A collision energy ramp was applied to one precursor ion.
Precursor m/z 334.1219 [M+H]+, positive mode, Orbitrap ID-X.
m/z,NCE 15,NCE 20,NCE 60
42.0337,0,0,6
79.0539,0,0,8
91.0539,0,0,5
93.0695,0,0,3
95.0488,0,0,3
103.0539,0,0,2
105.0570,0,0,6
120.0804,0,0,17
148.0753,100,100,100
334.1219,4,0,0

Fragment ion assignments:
148.0753 C9H10NO+, 120.0804 C8H10N+
Best-fit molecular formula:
C16H19N3O3S
Enter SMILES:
CCOC(=O)c1sc(NC(=O)c2ccc(N(C)C)cc2)nc1C
